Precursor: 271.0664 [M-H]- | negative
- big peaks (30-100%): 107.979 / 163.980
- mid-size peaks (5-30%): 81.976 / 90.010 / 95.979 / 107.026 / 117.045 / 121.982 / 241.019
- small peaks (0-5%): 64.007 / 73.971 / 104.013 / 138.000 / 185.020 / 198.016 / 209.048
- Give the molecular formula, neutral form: C13H12N4OS
- Top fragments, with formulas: 241.019 C11H5N4OS-, 209.048 C11H5N4O-
- Assigned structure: CSc1nn(-c2ccccc2)c(NC(C)=O)c1C#N
- Instrument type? Bruker timsTOF Pro 2
- Energy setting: 60 eV
- Collision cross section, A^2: 163.4
